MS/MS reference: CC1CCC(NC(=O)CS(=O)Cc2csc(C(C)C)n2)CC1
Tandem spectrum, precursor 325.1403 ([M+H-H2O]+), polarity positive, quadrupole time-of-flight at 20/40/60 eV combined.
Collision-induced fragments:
	140.0538 : 100 "C7H10NS+"
	325.1406 : 90 "C16H25N2OS2+"
	70.9954 : 25
	142.0496 : 6
	70.0649 : 3 "C4H8N+"
	186.0396 : 2 "C8H12NS2+"
